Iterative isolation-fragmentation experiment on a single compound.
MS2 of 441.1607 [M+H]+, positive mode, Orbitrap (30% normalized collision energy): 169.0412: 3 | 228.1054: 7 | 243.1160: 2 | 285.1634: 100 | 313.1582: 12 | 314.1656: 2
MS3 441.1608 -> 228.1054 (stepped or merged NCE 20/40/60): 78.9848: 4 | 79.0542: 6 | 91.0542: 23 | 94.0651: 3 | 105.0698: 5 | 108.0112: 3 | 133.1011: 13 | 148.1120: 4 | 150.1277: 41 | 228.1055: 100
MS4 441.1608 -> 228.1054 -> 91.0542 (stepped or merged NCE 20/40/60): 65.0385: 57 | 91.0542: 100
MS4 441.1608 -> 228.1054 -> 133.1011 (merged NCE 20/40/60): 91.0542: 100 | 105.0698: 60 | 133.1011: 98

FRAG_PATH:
C21H30ClN2O4S+ -(C10H12ClNO2)-> C11H18NO2S+ -(CH5NO2S)-> C10H13+
- State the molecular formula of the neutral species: C21H29ClN2O4S
- Canonical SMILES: CC(C)(Oc1ccc(Cl)cc1)C(=O)NC1C2CC3CC1CC(NS(C)(=O)=O)(C3)C2
